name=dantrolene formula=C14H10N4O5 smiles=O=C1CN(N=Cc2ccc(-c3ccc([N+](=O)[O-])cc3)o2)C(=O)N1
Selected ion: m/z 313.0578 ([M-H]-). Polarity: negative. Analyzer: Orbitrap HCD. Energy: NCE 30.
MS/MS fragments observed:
strong (>30%): 200.034 [C11H6NO3-] 41.998 [CNO-]
medium (5-30%): 228.040 [C11H6N3O3-] 214.050
weak (<5%): 313.056 [C14H9N4O5-] 270.051 [C13H8N3O4-] 99.020 [C3H3N2O2-]
